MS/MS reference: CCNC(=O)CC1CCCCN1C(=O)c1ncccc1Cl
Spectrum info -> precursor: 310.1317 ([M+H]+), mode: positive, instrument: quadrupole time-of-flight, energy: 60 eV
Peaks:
76.019[0.06] (C5H2N+)|111.995[1.00] (C5H3ClN+)|130.006[0.03]|139.990[0.08] (C6H3ClNO+)
Ion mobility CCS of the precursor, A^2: 168.2
